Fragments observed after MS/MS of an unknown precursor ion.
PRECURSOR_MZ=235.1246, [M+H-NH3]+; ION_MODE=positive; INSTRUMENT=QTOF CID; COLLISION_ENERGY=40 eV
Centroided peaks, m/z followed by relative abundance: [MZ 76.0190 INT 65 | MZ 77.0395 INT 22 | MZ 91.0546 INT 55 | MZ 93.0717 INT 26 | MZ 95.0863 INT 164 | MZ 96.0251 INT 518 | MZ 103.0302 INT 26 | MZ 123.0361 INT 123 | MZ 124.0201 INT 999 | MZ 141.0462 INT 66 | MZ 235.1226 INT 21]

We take [M+H-NH3]+, so the intact neutral weighs 235.1246 + 16.0193 = 251.1439 Da.
Candidates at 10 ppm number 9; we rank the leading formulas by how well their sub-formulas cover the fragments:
C13H18FN3O +1.9 ppm, 100%
C10H19F2N3O2 -2.6 ppm, 94%
C16H17N3 +6.5 ppm, 69%
C13H21N3S -7.0 ppm, 66%
C13H18FN3O explains the most fragment signal, so it is taken as the formula (+1.9 ppm, 6 rings plus double bonds).
Fragment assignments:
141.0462 C6H6FN2O+, loss of C7H10
124.0201 C6H3FNO+, loss of C7H13N
123.0361 C6H4FN2+, loss of C7H12O
96.0251 C5H3FN+, loss of C8H13NO
95.0863 C7H11+, loss of C6H5FN2O
Substructure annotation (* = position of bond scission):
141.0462 *NC(=O)c1ccncc1F
124.0201 *C(=O)c1ccncc1F
96.0251 *c1ccncc1F
95.0863 *CC(*)C1CCCC1
We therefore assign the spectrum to NCC(NC(=O)c1ccncc1F)C1CCCC1, a compound of formula C13H18FN3O.
